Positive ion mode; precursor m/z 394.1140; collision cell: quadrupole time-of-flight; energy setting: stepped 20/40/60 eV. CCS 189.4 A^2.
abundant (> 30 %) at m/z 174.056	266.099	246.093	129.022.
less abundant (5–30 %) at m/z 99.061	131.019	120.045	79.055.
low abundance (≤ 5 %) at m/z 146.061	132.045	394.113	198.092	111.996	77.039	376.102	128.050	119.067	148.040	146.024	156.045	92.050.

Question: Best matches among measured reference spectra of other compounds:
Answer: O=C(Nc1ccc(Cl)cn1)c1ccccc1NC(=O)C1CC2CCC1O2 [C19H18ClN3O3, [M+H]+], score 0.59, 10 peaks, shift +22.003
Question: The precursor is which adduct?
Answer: [M+H]+
Question: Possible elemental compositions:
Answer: C14H15F4N5O4 (+1.8 ppm), C19H18ClF2N3O2 (+3.0 ppm), C19H20FNO5S (+5.3 ppm), C12H15ClF3N9O (+6.9 ppm), C12H23ClF3N5S2 (+8.1 ppm); 147 CHNOPSFCl formulas within 10 ppm
Question: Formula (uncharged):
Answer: C19H18ClF2N3O2
Question: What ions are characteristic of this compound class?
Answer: 77.039 = phenyl
Question: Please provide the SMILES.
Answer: O=C(Nc1ccccc1C(=O)Nc1ccc(Cl)cn1)C1CCC(F)(F)CC1
